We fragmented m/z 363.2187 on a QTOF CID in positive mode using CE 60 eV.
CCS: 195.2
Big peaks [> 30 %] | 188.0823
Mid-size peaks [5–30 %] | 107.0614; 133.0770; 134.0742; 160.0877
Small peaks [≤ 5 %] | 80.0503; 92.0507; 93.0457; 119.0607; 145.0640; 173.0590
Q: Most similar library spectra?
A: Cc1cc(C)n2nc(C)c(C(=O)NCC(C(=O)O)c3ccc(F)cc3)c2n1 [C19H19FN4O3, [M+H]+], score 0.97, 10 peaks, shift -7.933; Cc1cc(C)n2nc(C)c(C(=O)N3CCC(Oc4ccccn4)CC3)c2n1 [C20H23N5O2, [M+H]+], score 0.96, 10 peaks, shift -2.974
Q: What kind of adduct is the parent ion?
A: [M+H]+
Q: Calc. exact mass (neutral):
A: 362.2107
Q: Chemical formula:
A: C22H26N4O
Q: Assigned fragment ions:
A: 188.0823 C10H10N3O+; 160.0877 C9H10N3+
Q: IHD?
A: 12
Q: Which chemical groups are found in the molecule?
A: amide, benzene ring, pyrrolidine, pyrazole, pyrimidine
Q: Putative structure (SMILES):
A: Cc1ccc(C2CC(C)N(C(=O)c3c(C)nn4c(C)cc(C)nc34)C2)cc1
Q: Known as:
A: 2-methyl-4-(4-methylphenyl)-1-{2,5,7-trimethylpyrazolo[1,5-a]pyrimidine-3-carbonyl}pyrrolidine
